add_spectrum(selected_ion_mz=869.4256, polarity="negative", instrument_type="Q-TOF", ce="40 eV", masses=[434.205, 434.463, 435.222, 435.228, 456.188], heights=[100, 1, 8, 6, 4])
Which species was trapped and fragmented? [2M-H]-. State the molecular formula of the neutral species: C25H29N3O4.
